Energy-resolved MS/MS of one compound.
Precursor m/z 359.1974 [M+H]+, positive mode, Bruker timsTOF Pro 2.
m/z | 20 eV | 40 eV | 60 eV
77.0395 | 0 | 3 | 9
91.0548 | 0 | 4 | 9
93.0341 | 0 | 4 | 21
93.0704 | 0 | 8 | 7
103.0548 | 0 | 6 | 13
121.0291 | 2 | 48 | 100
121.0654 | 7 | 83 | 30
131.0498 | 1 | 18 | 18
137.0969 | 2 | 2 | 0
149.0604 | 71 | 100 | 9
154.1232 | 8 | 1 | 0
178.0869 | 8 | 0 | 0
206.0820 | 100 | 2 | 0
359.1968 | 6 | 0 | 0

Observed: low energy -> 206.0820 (C11H12NO3+) base peak; high energy -> 121.0291 (C7H5O2+) base peak.
1. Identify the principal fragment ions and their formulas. 206.0820 C11H12NO3+; 149.0604 C9H9O2+; 131.0498 C9H7O+; 121.0654 C8H9O+; 121.0291 C7H5O2+; 103.0548 C8H7+; 93.0341 C6H5O+
2. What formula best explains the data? C20H26N2O4
3. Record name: 2-[(2-ethoxyphenyl)formamido]-N-{4-oxaspiro[bicyclo[3.2.0]heptane-6,1'-cyclobutan]-7-yl}acetamide
4. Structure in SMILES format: C(NC(=O)c1ccccc1OCC)C(=O)NC1C2CCOC2C12CCC2
